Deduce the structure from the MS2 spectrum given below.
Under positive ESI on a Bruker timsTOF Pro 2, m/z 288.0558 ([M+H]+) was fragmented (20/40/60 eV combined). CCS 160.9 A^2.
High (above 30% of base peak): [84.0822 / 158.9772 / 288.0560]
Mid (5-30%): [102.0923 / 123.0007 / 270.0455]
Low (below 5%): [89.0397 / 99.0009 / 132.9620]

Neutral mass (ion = [M+H]+): 288.0558 - 1.0073 = 287.0485 Da.
Searched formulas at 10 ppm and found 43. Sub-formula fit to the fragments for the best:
C8H12ClF2N3O4 +0.3 ppm, 100%
C13H15Cl2NO2 +1.9 ppm, 100%
C12H15ClNO3P +2.5 ppm, 100%
C10H14N3O3PS -2.9 ppm, 100%
Rather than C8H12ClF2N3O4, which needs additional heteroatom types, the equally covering C13H15Cl2NO2 is selected (+1.9 ppm, RDBE 6).
Annotated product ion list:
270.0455 C13H14Cl2NO+, loss of water (H2O)
158.9772 C7H5Cl2+, loss of C6H11NO2
123.0007 C7H4Cl+, loss of C6H12ClNO2
102.0923 C5H12NO+, loss of C8H4Cl2O
89.0397 C7H5+, loss of C6H11Cl2NO2
84.0822 C5H10N+, loss of C8H6Cl2O2; tetrahydropyridinium (piperidine type)
Q: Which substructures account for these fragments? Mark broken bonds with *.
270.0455 *C1CCCN(C(=O)Cc2ccc(Cl)cc2Cl)C1
158.9772 *Cc1ccc(Cl)cc1Cl
102.0923 *N1CCCC(O)C1
84.0822 *C1CCCN(*)C1
Spectrum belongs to 2-(2,4-dichlorophenyl)-1-(3-hydroxypiperidin-1-yl)ethan-1-one (C13H15Cl2NO2); structure given as O=C(Cc1ccc(Cl)cc1Cl)N1CCCC(O)C1.
